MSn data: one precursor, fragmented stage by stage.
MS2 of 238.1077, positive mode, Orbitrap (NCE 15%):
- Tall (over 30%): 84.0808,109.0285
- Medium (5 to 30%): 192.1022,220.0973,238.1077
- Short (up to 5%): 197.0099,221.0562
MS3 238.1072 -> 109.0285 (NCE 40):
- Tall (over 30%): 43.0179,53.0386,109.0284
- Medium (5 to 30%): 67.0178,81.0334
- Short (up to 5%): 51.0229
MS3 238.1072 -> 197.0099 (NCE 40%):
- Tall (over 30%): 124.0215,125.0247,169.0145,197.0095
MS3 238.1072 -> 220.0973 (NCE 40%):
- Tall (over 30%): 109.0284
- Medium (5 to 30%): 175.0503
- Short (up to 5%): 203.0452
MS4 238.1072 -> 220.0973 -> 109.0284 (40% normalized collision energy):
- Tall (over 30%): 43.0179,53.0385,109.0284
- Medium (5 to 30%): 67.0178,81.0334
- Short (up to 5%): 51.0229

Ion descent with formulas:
C12H16NO4+ -(C6H11NO2)-> C6H5O2+
C12H16NO4+ -(CH13O)-> C11H3NO3+
C12H16NO4+ -(H2O)-> C12H14NO3+ -(C6H9NO)-> C6H5O2+
Adduct	[M+H]+
Formula	C12H15NO4
Smiles	Cc1occc1C(=O)NC1(C(=O)O)CCCC1
